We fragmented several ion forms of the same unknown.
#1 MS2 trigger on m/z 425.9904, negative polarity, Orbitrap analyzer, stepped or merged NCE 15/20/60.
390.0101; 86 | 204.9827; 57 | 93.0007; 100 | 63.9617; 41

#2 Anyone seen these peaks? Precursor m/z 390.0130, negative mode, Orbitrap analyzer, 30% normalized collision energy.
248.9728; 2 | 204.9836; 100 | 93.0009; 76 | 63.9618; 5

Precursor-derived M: 391.0210 from 425.9904 as [M+Cl]-, 391.0203 from 390.0130 as [M-H]-.
{"formula": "C14H12ClF2N3O4S", "smiles": "CCS(=O)(=O)c1ncc(Cl)c(C(=O)Nc2ccc(OC(F)F)cc2)n1", "name": "5-chloro-N-[4-(difluoromethoxy)phenyl]-2-(ethylsulfonyl)pyrimidine-4-carboxamide"}
